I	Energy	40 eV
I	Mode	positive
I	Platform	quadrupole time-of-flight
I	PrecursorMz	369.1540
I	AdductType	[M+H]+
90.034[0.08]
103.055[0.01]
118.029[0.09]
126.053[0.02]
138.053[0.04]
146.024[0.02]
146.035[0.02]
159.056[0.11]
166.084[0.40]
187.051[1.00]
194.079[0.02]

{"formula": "C17H19F3N4O2", "smiles": "Cc1nnc(-c2ccc(C(=O)N3CCCN(CC(F)(F)F)CC3)cc2)o1", "name": "1-[4-(5-methyl-1,3,4-oxadiazol-2-yl)benzoyl]-4-(2,2,2-trifluoroethyl)-1,4-diazepane"}
